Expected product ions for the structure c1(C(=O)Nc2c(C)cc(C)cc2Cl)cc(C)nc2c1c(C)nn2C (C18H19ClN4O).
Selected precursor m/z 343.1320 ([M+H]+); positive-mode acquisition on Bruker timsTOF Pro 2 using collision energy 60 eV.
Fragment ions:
118.066 = 100 C8H8N+
146.072 = 90 C8H8N3+
161.095 = 55
160.087 = 47 C9H10N3+
133.077 = 21
92.051 = 16
119.061 = 13
154.042 = 11 C8H9ClN+
